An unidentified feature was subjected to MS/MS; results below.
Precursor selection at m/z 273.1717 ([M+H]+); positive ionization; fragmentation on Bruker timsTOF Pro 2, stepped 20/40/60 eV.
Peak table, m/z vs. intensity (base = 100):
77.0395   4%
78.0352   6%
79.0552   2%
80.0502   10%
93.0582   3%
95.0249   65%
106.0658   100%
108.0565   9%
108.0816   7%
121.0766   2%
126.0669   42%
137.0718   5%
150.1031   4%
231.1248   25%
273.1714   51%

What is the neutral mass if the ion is [M+H]+? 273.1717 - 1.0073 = 272.1644 Da.
How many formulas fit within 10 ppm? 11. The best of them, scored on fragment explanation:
C12H21FN4O2 -1.6 ppm, 91%
C15H20N4O +2.6 ppm, 98%
C13H25N2O2P -3.5 ppm, 72%
C12H24N4OS -9.8 ppm, 89%
Formula C15H20N4O matches the most product ion signal (+2.6 ppm, 8 rings plus double bonds).
Product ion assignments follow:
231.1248 C12H15N4O+, loss of propene (C3H6)
126.0669 C5H8N3O+, loss of C10H13N
108.0816 C7H10N+, loss of C8H11N3O
108.0565 C5H6N3+, loss of C10H15NO
106.0658 C7H8N+, loss of C8H13N3O
95.0249 C4H3N2O+, loss of C11H18N2
80.0502 C5H6N+, loss of C10H15N3O
These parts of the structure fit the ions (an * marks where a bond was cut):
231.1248 *n1nccc1C(=O)N(C)C(C)c1cccnc1
126.0669 *N(C)C(=O)c1ccnn1*
108.0816 *C(C)c1cccnc1
106.0658 *C(C)c1cccnc1
Assigned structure CC(c1cccnc1)N(C)C(=O)c1ccnn1C(C)C; molecular formula C15H20N4O.
